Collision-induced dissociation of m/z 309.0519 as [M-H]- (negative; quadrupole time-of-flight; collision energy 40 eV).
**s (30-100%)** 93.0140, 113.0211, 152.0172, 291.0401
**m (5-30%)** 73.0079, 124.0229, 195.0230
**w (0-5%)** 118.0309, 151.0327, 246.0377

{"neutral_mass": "310.0588", "precursor_ion": "C14H11F2N2O2S-", "fragments": "291.0401 C14H9F2N2OS-, 152.0172 C7H6NOS-, 124.0229 C6H6NS-, 113.0211 C6H3F2-, 93.0140 C6H2F-", "neutral_losses": "H2O (water) to 291.0401", "formula": "C14H12F2N2O2S", "rdbe": "9", "groups": "amide; benzene ring; thiophene; aryl fluoride", "smiles": "Cc1sc(NC(=O)c2cc(F)ccc2F)c(C(N)=O)c1C"}
